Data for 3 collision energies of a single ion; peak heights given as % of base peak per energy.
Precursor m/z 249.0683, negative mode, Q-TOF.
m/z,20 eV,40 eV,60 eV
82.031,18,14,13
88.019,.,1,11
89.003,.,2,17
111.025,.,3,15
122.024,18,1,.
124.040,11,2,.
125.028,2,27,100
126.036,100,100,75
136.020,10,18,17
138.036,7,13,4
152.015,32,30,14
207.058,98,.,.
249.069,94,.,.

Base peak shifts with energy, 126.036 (C6H5FNO-) first, then 125.028 (C6H4FNO-) at the top of the ramp.
Ion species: [M-H]-. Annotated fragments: 207.058 C10H8FN2O2-, 152.015 C7H3FNO2-, 138.036 C7H5FNO-, 136.020 C7H3FNO-, 126.036 C6H5FNO-, 125.028 C6H4FNO-, 124.040 C6H6NO2-, 122.024 C6H4NO2-. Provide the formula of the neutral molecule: C12H11FN2O3. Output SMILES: Cc1cc(CC(=O)Nc2cc(F)ccc2O)no1.
